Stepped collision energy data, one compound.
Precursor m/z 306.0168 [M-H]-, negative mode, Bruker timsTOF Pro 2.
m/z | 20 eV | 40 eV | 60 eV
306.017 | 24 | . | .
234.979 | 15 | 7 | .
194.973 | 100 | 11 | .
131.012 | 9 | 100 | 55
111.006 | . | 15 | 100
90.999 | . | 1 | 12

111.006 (C6HF2-) becomes the base peak at high energy, while 194.973 (C6H2F3O2S-) holds that role at low energy.
1. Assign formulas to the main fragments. 194.973 C6H2F3O2S-; 131.012 C6H2F3-; 111.006 C6HF2-; 90.999 C6F-
2. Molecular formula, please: C10H8F3N3O3S
3. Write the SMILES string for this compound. CCc1nc(NS(=O)(=O)c2cc(F)c(F)c(F)c2)no1
